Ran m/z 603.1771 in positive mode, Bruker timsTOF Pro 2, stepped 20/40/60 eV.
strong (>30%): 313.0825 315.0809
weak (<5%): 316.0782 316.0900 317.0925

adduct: [2M+Na]+
neutral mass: 290.0934
formula: C14H15ClN4O
